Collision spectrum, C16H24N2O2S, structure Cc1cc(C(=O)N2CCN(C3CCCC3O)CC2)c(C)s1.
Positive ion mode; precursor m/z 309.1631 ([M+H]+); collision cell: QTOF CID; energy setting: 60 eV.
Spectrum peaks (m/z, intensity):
{67.054, 25} C5H7+; {70.995, 32}; {77.039, 194} C6H5+; {78.046, 122} C6H6+; {85.011, 34}; {111.027, 615} C6H7S+; {139.022, 999} C7H7OS+
CCS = 178.8
